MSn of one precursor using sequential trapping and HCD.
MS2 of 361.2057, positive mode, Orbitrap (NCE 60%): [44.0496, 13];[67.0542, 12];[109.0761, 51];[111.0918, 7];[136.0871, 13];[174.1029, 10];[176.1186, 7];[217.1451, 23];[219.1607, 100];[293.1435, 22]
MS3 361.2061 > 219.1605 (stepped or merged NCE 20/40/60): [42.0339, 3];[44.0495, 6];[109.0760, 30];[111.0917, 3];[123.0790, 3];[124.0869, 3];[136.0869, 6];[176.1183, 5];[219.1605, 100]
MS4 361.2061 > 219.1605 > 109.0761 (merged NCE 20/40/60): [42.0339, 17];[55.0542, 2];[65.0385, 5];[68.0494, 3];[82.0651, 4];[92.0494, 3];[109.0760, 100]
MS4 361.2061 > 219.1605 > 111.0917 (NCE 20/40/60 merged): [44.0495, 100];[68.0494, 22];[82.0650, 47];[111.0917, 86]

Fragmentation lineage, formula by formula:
C19H29N4OS+ -(C7H10OS)-> C12H19N4+ -(C6H10N2)-> C6H9N2+
C19H29N4OS+ -(C7H10OS)-> C12H19N4+ -(C6H8N2)-> C6H11N2+
Which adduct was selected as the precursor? [M+H]+
Formula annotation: C19H28N4OS
Which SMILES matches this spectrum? Cc1ncnc(N2CC3CN(C(=O)CSC4CCCC4)CC3C2)c1C
